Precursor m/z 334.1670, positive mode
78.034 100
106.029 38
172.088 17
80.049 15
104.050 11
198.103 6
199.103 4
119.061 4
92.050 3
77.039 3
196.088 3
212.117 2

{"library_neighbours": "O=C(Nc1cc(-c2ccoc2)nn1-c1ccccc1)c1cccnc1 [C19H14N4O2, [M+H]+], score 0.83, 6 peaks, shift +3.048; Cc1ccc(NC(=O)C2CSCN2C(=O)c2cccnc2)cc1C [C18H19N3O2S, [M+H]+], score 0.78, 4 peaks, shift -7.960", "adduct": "[M+H]+", "formula": "C19H19N5O", "fragments": "198.103 C12H12N3+; 172.088 C10H10N3+; 106.029 C6H4NO+; 80.049 C5H6N+; 78.034 C5H4N+", "diagnostic_ions": "77.039 = phenyl", "smiles": "O=C(c1ccncc1)N1CCCC(c2nc(-c3ccccc3)n[nH]2)C1", "instrument": "Bruker timsTOF Pro 2", "collision_energy": "60 eV", "ccs": "179.4"}
